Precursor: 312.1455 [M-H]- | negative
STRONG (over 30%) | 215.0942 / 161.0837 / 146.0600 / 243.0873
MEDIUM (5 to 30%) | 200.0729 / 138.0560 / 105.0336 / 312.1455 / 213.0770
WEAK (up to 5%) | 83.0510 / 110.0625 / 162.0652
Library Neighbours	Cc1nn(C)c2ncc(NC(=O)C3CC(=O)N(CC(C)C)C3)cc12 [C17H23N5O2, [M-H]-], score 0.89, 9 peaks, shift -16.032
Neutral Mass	313.1539
Candidate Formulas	C12H24FNO7 (-2.9 ppm), C16H19N5O2 (-3.5 ppm), C13H28FNO2S2 (-5.7 ppm); 24 CHNOPSFCl formulas within 10 ppm
Formula	C16H19N5O2
Smiles	Cc1nn(C)c2ncc(NC(=O)C3CC(=O)N(C4CC4)C3)cc12
Instrument	Bruker timsTOF Pro 2
Collision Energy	40 eV
Ccs	193.8
